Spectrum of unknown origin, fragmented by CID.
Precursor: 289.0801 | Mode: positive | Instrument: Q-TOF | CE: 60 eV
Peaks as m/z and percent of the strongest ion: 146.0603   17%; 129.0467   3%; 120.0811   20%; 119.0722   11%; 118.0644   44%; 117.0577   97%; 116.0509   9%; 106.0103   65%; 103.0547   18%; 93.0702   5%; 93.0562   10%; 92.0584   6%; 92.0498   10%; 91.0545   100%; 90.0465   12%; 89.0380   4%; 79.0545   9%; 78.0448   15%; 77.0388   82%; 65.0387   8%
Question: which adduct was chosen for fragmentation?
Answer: [M+H]+
Question: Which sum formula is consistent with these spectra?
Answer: C12H11F3N2O3
Question: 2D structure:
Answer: O=C(NCC(F)(F)F)c1ccc(N2CCOC2=O)cc1
